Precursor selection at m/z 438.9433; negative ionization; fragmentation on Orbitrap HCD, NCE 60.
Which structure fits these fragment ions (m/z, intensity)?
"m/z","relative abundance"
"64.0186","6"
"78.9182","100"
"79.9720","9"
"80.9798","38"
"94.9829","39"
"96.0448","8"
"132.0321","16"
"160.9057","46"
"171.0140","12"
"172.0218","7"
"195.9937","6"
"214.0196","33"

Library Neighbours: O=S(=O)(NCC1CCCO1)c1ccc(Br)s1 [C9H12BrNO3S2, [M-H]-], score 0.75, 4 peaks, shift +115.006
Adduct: [M-H]-
Neutral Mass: 439.9500
Formula: C16H13BrN2O4S2
Diagnostic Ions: 78.9182 = bromide
Rdbe: 11
Smiles: O=C(NCc1ccco1)c1ccccc1NS(=O)(=O)c1ccc(Br)s1
